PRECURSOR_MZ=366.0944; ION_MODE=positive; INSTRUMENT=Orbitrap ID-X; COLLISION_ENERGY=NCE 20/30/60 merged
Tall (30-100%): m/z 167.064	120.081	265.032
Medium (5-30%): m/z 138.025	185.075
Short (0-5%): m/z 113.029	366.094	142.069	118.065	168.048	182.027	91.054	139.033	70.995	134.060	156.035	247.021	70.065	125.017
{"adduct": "[M+H]+", "formula": "C16H19N3O3S2", "smiles": "C(=O)(NS(=O)(=O)N1CCc2ccccc21)c1sc(CCC)nc1C"}
